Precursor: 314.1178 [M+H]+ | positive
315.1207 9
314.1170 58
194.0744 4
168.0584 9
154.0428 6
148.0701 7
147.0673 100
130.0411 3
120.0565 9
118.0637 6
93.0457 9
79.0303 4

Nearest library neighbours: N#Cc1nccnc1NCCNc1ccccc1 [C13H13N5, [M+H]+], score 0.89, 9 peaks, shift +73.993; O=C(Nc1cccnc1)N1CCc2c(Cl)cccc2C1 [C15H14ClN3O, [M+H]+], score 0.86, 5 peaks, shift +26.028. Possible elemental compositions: C13H17ClFN5O (-0.1 ppm), C18H16FNO3 (-2.9 ppm), C16H16ClN5 (+3.5 ppm); 46 CHNOPSFCl formulas within 10 ppm. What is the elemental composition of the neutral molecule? C16H16ClN5. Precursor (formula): C16H17ClN5+. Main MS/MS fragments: 168.0584 C9H11ClN+; 154.0428 C8H9ClN+; 147.0673 C7H7N4+; 120.0565 C6H6N3+; 118.0637 C8H8N+. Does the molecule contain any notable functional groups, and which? aniline nitrogen; nitrile; benzene ring; piperazine; aryl chloride. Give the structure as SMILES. CC1CN(c2cccc(Cl)c2)CCN1c1nccnc1C#N. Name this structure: 3-[4-(3-chlorophenyl)-2-methylpiperazin-1-yl]pyrazine-2-carbonitrile. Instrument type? Bruker timsTOF Pro 2. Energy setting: stepped 20/40/60 eV. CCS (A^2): 173.7.
